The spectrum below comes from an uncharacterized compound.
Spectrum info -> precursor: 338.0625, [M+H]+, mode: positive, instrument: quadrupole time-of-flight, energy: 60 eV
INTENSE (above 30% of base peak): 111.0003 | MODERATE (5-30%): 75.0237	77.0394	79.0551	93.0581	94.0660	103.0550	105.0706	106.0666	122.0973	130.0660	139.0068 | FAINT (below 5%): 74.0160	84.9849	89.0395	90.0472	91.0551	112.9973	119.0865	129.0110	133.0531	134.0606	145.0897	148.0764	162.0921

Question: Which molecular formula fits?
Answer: C16H16ClNO3S
Question: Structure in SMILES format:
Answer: CCc1ccc(NC(=O)CS(=O)(=O)c2ccc(Cl)cc2)cc1
